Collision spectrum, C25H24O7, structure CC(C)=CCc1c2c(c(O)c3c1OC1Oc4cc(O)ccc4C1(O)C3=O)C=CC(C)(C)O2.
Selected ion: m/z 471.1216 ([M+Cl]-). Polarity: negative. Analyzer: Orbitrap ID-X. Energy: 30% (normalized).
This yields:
{"peak_mz": [417.1327,435.1431,163.0032,391.1542,285.1124,407.1482,389.1360], "h": [100,45,14,13,9,9,8]}
